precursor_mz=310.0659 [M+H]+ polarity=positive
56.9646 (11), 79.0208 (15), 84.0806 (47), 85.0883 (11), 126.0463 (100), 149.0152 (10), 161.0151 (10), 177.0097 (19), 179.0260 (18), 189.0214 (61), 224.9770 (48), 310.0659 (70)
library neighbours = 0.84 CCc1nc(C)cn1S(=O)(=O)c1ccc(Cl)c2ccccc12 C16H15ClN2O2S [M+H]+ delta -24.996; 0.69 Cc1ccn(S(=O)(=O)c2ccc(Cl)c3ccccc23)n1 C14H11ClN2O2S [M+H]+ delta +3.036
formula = C15H16ClNO2S
fragments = 224.9770 C10H6ClO2S+, 126.0463 C10H6+, 84.0806 C5H10N+
smiles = O=S(=O)(c1ccc(Cl)c2ccccc12)N1CCCCC1
instrument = Orbitrap ID-X, MSn scans merged into one pseudo-MS2
collision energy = stepped or merged NCE 20/30/40/60
